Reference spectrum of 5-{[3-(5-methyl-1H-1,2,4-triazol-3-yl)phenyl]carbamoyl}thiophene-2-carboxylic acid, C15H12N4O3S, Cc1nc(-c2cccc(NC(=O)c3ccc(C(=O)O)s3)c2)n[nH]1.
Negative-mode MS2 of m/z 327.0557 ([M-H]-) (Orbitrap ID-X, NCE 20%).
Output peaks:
big peaks (above 30% of base peak): 199.0618 [C10H7N4O-],283.0651 [C14H11N4OS-]
mid-size peaks (5-30%): 126.9854 [C5H3O2S-]
small peaks (below 5%): 82.9956 [C4H3S-],327.0554 [C15H11N4O3S-]
